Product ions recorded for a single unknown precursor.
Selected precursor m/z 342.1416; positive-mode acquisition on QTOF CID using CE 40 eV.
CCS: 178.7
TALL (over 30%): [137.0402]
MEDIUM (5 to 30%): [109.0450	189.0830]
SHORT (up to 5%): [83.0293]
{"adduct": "[M+H]+", "neutral_mass": "341.1340", "precursor_ion": "C19H18F2N3O+", "fragments": "137.0402 C8H6FO+, 109.0450 C7H6F+", "diagnostic_ions": "109.0450 = fluorobenzyl", "formula": "C19H17F2N3O", "rdbe": "12", "groups": "amide, benzene ring, pyrazole, aryl fluoride", "smiles": "Cc1cccc(C(=O)NCCc2ccn(-c3ccc(F)cc3)n2)c1F", "name": "2-fluoro-N-{2-[1-(4-fluorophenyl)-1H-pyrazol-3-yl]ethyl}-3-methylbenzamide"}
